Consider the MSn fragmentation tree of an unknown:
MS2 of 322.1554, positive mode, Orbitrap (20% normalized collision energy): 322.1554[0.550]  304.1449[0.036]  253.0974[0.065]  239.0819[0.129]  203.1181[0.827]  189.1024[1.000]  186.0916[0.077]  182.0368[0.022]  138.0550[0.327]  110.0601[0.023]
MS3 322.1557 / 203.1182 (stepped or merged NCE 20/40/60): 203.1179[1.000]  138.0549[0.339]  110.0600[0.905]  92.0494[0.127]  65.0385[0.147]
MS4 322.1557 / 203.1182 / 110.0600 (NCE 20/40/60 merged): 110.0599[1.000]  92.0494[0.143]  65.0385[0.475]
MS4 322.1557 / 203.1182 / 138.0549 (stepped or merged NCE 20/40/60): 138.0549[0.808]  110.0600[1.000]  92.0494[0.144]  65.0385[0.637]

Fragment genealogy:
C19H20N3O2+, minus C7H5NO gives C12H15N2O+, minus C6H7N gives C6H8NO+
{"adduct": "[M+H]+", "formula": "C19H19N3O2", "smiles": "Cc1ccc(C(=O)N2CCCCC2c2nc3ccccc3o2)nc1"}
